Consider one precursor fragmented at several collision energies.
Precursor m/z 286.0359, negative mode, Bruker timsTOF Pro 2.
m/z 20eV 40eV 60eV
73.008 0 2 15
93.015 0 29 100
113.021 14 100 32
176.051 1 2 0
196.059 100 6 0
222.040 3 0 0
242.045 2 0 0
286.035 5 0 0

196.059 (C10H8F2NO-) is most intense at low collision energy but is overtaken by 93.015 (C6H2F-) at high collision energy.
{"adduct": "[M-H]-", "fragments": "196.059 C10H8F2NO-, 113.021 C6H3F2-, 93.015 C6H2F-, 73.008 C6H-", "formula": "C12H11F2NO3S", "smiles": "O=C(NC1(C(=O)O)CCSC1)c1cc(F)ccc1F"}
